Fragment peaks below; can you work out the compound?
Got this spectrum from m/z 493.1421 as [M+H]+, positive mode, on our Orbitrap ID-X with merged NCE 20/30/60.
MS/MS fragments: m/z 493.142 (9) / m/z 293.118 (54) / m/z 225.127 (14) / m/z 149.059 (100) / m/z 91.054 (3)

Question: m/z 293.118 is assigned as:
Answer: C19H17O3+
Question: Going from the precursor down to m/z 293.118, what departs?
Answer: C7H8N2O3S
Question: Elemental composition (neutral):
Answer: C26H24N2O6S
Question: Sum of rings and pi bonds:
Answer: 16
Question: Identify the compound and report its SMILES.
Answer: COC(=O)c1sc(N2C(=O)C(=O)C(=C(O)c3ccc(OC)c(C)c3)C2c2ccc(C)cc2)nc1C
